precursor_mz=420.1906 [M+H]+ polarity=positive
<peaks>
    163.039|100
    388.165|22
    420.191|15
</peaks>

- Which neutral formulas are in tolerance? C17H27F6N3S (+0.8 ppm), C21H29ClF3NO2 (-1.4 ppm), C24H25N3O4 (-2.8 ppm); 63 CHNOPSFCl formulas within 5 ppm
- Write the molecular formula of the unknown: C24H25N3O4
- For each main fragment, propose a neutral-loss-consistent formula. 388.165 C23H22N3O3+; 163.039 C9H7O3+
- Can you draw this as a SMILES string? C1C(Cc2nc(-c3ccccc3C)no2)CCCN1C(=O)c1ccccc1C(=O)OC
- Which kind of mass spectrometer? Orbitrap ID-X
- Which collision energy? 20% (normalized)
